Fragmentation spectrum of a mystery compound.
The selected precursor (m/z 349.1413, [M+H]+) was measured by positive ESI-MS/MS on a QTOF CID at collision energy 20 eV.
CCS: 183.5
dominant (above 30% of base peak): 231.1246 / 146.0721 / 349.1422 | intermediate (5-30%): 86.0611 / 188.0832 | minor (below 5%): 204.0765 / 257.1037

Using [M+H]+, the arithmetic 349.1413 - 1.0073 gives 348.1340 Da for M.
A 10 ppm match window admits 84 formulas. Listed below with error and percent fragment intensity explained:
C18H16N6O2 +1.6 ppm, 100%
C15H17FN6O3 -1.7 ppm, 100%
C16H21N4O3P -3.2 ppm, 100%
Coverage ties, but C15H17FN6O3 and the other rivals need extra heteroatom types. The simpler C18H16N6O2 is right (+1.6 ppm; RDBE 14).
Interpreting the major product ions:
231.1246 C12H15N4O+, loss of C6H2N2O
188.0832 C10H10N3O+, loss of C8H7N3O
146.0721 C8H8N3+, loss of C10H9N3O2
86.0611 C4H8NO+, loss of C14H9N5O
Structural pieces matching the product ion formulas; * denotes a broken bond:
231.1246 *N1CCOCC1c1ncnn1-c1ccccc1
188.0832 *OCC(*)c1ncnn1-c1ccccc1
146.0721 *c1ncnn1-c1ccccc1
86.0611 *C1COCCN1*
The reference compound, N#Cc1c[nH]c(C(=O)N2CCOCC2c2ncnn2-c2ccccc2)c1, has the formula C18H16N6O2.
